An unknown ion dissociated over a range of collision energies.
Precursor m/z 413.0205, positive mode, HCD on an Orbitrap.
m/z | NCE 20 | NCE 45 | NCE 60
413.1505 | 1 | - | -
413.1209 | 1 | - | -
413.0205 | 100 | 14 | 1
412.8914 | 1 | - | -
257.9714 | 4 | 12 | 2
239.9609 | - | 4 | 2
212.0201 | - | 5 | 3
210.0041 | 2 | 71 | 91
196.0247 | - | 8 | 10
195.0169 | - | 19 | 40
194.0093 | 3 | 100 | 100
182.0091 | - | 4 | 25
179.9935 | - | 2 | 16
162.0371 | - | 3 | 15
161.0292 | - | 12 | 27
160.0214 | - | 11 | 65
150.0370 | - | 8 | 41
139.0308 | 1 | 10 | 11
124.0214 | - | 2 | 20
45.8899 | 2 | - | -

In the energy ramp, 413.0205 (C17H18ClN2O2S3+) starts as the base peak and 194.0093 (C9H8NS2+) ends as it.
Ion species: [M+H]+. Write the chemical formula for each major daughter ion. 257.9714 C9H8NO2S3+, 196.0247 C9H10NS2+, 195.0169 C9H9NS2+, 194.0093 C9H8NS2+, 182.0091 C8H8NS2+, 179.9935 C8H6NS2+, 139.0308 C8H8Cl+. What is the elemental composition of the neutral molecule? C17H17ClN2O2S3. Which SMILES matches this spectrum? Cc1csc(-c2cc(S(=O)(=O)NCCc3ccc(Cl)cc3)c(C)s2)n1.
